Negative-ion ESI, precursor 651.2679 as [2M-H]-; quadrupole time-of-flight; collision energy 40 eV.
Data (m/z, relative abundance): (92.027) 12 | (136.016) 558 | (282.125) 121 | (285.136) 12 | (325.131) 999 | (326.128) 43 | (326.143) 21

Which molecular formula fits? C17H18N4O3. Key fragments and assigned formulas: 325.131 C17H17N4O3-, 282.125 C16H16N3O2-, 136.016 C5H2N3O2-. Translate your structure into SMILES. c1c(C#N)c(=O)[nH]c(=O)n1CCNC(=O)c1ccc(C(C)C)cc1.
